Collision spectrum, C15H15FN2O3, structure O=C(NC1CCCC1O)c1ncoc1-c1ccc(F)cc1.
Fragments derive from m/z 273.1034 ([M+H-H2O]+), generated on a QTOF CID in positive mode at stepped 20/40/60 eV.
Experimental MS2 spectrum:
TALL, above 30% of base peak: 273.1036 [C15H14FN2O2+], 190.0305 [C10H5FNO2+], 134.0402 [C8H5FN+], 123.0241 | MEDIUM, 5-30%: 162.0349 [C9H5FNO+], 107.0295, 95.0294 [C6H4F+] | SHORT, below 5%: 207.0557 [C13H7N2O+], 75.0216 [C6H3+]
